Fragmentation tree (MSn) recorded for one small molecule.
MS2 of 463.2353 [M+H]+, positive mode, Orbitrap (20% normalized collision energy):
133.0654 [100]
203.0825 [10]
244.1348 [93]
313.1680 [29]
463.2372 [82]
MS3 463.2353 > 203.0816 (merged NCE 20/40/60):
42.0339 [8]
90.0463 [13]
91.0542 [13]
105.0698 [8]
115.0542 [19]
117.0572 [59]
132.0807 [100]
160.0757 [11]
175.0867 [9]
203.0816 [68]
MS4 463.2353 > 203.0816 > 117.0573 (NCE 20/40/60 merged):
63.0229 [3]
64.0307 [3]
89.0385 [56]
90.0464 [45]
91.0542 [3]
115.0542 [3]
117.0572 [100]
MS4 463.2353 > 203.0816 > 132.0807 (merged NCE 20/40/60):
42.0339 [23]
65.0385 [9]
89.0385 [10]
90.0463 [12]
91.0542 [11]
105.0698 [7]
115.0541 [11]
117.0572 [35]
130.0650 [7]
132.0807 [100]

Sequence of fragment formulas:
C26H31N4O4+ -(C15H20N2O2)-> C11H11N2O2+ -(C3H4NO2)-> C8H7N+
C26H31N4O4+ -(C15H20N2O2)-> C11H11N2O2+ -(C2HNO2)-> C9H10N+
formula	C26H30N4O4
smiles	Cc1cc(C)cc(C(=O)N2CCCC(C(=O)NCc3cccc(C4(C)NC(=O)NC4=O)c3)C2)c1
